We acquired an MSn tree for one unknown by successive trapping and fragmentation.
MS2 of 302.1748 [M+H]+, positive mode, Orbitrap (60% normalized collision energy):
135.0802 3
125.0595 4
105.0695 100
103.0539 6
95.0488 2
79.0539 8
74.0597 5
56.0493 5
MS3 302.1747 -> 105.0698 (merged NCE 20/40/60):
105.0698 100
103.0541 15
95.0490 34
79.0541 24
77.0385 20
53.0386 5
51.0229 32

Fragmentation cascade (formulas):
C18H24NO3+ -(C10H15NO3)-> C8H9+
FORMULA	C18H23NO3
SMILES	COc1cccc(OCC(O)CNC(C)c2ccccc2)c1
